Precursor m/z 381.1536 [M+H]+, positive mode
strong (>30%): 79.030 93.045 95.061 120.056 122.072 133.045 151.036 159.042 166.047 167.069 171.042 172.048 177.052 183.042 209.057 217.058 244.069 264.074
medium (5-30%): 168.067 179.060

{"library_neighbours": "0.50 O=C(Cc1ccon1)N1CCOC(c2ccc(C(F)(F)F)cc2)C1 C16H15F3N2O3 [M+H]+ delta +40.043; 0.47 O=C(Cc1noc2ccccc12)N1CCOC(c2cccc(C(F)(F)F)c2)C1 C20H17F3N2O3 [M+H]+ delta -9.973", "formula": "C18H19F3N4O2", "fragments": "264.074 C13H9F3N3+; 183.042 C10H6F3+; 177.052 C8H8F3O+; 171.042 C9H6F3+; 159.042 C8H6F3+; 133.045 C9H6F+", "smiles": "CCNC(=O)c1ccc(N2CCOC(c3cccc(C(F)(F)F)c3)C2)nn1", "instrument": "Bruker timsTOF Pro 2", "collision_energy": "60 eV", "ccs": "192.2"}
